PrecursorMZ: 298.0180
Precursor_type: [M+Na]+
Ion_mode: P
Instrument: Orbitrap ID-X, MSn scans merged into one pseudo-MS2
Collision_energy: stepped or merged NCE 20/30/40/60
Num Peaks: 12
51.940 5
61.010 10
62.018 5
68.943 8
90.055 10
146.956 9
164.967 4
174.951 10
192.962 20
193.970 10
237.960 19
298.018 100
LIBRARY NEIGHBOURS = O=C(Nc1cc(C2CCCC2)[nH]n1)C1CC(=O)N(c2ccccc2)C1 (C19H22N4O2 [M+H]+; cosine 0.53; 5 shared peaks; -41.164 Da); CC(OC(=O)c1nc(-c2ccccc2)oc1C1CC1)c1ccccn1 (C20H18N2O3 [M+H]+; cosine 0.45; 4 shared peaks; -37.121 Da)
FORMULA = C10H13NO4S2
PRECURSOR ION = C10H13NNaO4S2+
FRAGMENTS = 237.960 C7H5NNaO3S2+, 193.970 C6H5NNaOS2+, 146.956 C4H3O2S2+
SMILES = C1CCC(C(=O)O)N(S(=O)(=O)c2cccs2)C1
